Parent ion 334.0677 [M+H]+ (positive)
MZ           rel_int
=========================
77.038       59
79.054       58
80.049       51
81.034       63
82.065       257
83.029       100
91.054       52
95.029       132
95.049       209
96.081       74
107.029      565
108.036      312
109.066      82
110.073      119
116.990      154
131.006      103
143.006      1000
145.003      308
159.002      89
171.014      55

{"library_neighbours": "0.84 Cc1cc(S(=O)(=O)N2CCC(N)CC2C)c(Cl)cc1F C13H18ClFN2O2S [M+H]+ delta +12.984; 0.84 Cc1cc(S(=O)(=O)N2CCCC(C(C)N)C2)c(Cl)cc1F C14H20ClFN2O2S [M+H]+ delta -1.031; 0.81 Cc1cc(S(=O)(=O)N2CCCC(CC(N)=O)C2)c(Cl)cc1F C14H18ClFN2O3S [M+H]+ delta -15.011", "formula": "C14H17ClFNO3S", "diagnostic_ions": "77.038 = phenyl", "groups": "sulfonamide; benzene ring; pyrrolidine; aryl fluoride; aryl chloride", "smiles": "Cc1cc(S(=O)(=O)N2CCC3(CCOC3)C2)c(Cl)cc1F", "instrument": "Bruker timsTOF Pro 2", "collision_energy": "60 eV", "ccs": "168.2"}
